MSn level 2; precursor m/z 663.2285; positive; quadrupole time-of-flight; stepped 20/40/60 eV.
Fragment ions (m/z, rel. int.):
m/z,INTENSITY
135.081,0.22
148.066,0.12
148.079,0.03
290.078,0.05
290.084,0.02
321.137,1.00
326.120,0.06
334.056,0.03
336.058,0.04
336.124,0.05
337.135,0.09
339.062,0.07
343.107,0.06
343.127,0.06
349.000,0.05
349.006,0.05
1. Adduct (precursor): [2M+Na]+
2. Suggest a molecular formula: C16H20N2O3S
3. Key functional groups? methoxy, aniline nitrogen, sulfonamide, benzene ring
4. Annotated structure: c1(CNc2ccc(S(=O)(=O)NC)cc2)ccc(C)c(OC)c1
